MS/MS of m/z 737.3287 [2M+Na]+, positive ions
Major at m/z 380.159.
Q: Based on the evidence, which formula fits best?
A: C19H23N3O4
Q: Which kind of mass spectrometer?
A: Bruker timsTOF Pro 2
Q: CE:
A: 20 eV
Q: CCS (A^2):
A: 259.7
